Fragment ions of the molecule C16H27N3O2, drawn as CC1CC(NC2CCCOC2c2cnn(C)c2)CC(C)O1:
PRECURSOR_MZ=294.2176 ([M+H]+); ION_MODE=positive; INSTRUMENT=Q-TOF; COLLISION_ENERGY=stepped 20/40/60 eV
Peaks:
294.218 999 C16H28N3O2+
165.103 416 C9H13N2O+
95.061 233 C5H7N2+
167.118 159 C9H15N2O+
182.129 158 C9H16N3O+
69.070 113 C5H9+
236.177 91 C13H22N3O+
137.072 37 C7H9N2O+
109.076 34 C6H9N2+
83.061 34 C4H7N2+
149.108 28 C9H13N2+
164.119 27 C9H14N3+
121.076 27 C7H9N2+
192.150 25 C11H18N3+
252.171 20 C13H22N3O2+
CCS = 173.7
